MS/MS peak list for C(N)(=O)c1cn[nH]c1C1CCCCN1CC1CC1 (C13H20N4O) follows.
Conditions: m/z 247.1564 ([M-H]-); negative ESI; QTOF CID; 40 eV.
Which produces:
[80.0376 11.5 [C4H4N2-], 93.0115 4.1, 106.0389 7.9 [C5H4N3-], 106.0528 7.2 [C6H6N2-], 107.0530 4.4, 120.0211 63.9 [C5H2N3O-], 133.0754 13.1 [C8H9N2-], 134.0353 19.8 [C6H4N3O-], 135.0310 11.2 [C5H3N4O-], 136.0512 54.4 [C6H6N3O-], 148.0515 5.1 [C7H6N3O-], 149.0582 14.2 [C7H7N3O-], 163.0638 6.5 [C7H7N4O-], 204.1512 100.0 [C12H18N3-], 229.1458 18.0 [C13H17N4-], 247.1573 77.6 [C13H19N4O-]]
